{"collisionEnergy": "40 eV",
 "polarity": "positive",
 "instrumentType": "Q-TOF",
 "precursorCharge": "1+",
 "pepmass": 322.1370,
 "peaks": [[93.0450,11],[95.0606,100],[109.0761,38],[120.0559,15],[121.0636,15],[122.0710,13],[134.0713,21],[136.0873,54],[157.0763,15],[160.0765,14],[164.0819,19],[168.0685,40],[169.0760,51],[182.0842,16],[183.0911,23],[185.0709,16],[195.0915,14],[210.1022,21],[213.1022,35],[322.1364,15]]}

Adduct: [M+H]+
Neutral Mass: 321.1289
Formula: C16H17F2N3O2
Groups: aniline nitrogen, benzene ring, morpholine
Smiles: C1C(c2cccc(OC(F)F)c2)OCCN1c1nccnc1C
Name: 2-[3-(difluoromethoxy)phenyl]-4-(3-methylpyrazin-2-yl)morpholine
